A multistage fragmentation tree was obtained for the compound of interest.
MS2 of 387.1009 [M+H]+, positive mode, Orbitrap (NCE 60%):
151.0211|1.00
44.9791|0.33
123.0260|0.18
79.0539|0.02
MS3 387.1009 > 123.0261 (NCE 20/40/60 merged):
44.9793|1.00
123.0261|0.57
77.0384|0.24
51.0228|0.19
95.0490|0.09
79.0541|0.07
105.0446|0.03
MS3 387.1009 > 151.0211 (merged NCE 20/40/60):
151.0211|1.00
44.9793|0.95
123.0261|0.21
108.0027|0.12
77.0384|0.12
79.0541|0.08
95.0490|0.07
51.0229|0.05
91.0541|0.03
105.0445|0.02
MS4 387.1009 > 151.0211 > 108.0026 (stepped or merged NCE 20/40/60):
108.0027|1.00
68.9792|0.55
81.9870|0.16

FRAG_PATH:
C19H19N2O5S+ -(C12H12N2O5)-> C7H7S+
C19H19N2O5S+ -(C11H12N2O4)-> C8H7OS+ -(C2H3O)-> C6H4S+
What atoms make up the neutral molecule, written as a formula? C19H18N2O5S. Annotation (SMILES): c12ccc(N3CC(CNC(=O)c4ccccc4SC)OC3=O)cc1OCO2.
